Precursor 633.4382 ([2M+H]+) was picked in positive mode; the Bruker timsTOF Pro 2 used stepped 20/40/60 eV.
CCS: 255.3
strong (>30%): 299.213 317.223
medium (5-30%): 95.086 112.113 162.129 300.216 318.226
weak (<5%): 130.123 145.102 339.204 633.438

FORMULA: C19H28N2O2
SMILES: CC1(CNC(=O)NCC2CCCC(O)C2)Cc2ccccc2C1
